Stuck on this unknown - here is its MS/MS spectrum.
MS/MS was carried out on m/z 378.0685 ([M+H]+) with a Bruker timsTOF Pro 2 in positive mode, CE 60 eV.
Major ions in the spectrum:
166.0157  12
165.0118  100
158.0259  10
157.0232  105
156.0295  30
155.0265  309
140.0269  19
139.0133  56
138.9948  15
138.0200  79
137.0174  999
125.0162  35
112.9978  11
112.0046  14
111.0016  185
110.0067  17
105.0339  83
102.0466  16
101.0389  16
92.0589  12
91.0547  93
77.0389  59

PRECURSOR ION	C17H17ClN3O3S+
DIAGNOSTIC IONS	91.0547 = benzyl/tropylium; 77.0389 = phenyl
FORMULA	C17H16ClN3O3S
RDBE	11
SMILES	c1cccc(Cl)c1C(CC(=O)OC)NC(=O)Cc1cn2ccsc2n1
NAME	methyl 3-(2-chlorophenyl)-3-(2-{imidazo[2,1-b][1,3]thiazol-6-yl}acetamido)propanoate
